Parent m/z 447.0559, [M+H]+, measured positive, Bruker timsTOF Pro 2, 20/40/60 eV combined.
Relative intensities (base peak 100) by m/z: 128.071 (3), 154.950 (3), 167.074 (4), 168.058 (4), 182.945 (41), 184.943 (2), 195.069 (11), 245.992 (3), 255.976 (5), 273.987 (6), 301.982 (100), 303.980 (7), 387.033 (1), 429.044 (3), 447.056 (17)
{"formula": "C20H19BrN2O5", "smiles": "O=C(O)CC1CN(C(=O)c2cccc(NC(=O)c3cccc(Br)c3)c2)CCO1"}
